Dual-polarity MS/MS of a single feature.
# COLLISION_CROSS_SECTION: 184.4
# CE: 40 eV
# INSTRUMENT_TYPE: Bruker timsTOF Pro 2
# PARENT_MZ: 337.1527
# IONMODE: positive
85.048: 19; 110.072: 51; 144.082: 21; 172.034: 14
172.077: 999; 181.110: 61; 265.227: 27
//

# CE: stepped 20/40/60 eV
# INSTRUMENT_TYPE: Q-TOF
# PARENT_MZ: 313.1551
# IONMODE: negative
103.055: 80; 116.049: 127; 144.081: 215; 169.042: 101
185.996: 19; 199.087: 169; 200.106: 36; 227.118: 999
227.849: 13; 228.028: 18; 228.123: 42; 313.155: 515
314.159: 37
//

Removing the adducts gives 314.1635 from 337.1527 as [M+Na]+, 314.1624 from 313.1551 as [M-H]-.
formula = C18H22N2O3
fragments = from the [M-H]- precursor, 227.118 C14H15N2O-; 199.087 C12H11N2O-; 144.081 C10H10N-; 116.049 C8H6N-
smiles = C(C)(CN(C(=O)c1cn(CC)c2ccccc12)C1CC1)C(=O)O
